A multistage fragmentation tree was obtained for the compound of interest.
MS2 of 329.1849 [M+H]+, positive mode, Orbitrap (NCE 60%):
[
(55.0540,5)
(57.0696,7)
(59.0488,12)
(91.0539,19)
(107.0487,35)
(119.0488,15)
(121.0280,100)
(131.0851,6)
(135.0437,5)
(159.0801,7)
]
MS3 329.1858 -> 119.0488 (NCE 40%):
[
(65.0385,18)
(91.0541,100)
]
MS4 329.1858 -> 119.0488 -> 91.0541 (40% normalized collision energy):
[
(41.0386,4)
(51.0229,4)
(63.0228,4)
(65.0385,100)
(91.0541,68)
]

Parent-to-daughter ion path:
C19H25N2O3+ -(C11H18N2O2)-> C8H7O+ -(CO)-> C7H7+
FORMULA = C19H24N2O3
SMILES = CCCCOc1ccccc1C(=O)Nc1onc2c1CC(C)CC2
